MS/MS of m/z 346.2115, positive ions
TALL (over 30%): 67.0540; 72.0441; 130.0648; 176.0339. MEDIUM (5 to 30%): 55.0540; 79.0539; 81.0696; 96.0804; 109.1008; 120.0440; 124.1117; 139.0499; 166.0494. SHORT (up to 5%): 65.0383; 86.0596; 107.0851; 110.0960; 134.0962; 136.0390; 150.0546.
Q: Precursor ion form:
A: [M+H]+
Q: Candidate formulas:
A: C15H31F3NO2P (-0.7 ppm), C9H25F2N9O3 (-1.8 ppm), C19H27N3O3 (-2.9 ppm), C17H26F3N3O (+4.1 ppm); 15 CHNOPSFCl formulas within 5 ppm
Q: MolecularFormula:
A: C19H27N3O3
Q: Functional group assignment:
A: amide; methoxy; urea; benzene ring; pyrrolidine
Q: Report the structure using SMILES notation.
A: COc1ccc(C(=O)N(C)C)cc1NC(=O)N1CCCC1C1CCC1
Q: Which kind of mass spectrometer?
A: Orbitrap ID-X
Q: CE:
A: NCE 60%
